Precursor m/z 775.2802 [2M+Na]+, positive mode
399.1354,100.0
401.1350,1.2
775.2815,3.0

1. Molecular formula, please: C19H24N2O4S
2. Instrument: Bruker timsTOF Pro 2
3. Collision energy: 20/40/60 eV combined
4. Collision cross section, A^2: 258.7
